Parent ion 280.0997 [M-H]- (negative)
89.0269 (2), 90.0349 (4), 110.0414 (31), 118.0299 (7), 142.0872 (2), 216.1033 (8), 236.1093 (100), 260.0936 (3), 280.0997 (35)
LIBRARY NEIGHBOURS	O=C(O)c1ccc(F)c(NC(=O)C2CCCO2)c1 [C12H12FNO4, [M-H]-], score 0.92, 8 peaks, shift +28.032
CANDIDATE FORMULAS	C11H17F2NO5 (-1.8 ppm), C14H16FNO4 (+2.3 ppm), C11H21Cl2N3O (+2.9 ppm), C14H17ClFN3 (-9.0 ppm); 25 CHNOPSFCl formulas within 10 ppm
FORMULA	C14H16FNO4
FRAGMENTS	236.1093 C13H15FNO2-; 216.1033 C13H14NO2-; 118.0299 C7H4NO-; 110.0414 C6H5FN-; 90.0349 C6H4N-
SMILES	C1(C(=O)Nc2cc(C(=O)O)ccc2F)OC(C)CC1C
INSTRUMENT	Bruker timsTOF Pro 2
COLLISION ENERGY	stepped 20/40/60 eV
CCS	172.2
